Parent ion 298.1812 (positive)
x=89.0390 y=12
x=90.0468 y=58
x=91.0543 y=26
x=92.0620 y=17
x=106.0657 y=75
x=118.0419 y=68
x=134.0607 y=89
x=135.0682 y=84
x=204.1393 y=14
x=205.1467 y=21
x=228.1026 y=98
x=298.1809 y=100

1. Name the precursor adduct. [M+H]+
2. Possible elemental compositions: C19H23NO2 (+3.5 ppm), C11H27N3O4S (+5.7 ppm), C12H20FN7O (+8.7 ppm); 17 CHNOPSFCl formulas within 10 ppm
3. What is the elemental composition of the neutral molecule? C19H23NO2
4. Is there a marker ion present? 91.0543 = benzyl/tropylium
5. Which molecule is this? N-(3-methylbutan-2-yl)-4-(phenoxymethyl)benzamide
6. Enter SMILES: CC(C)C(C)NC(=O)c1ccc(COc2ccccc2)cc1
7. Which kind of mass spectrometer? Bruker timsTOF Pro 2
8. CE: 20/40/60 eV combined
9. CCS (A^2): 182.8
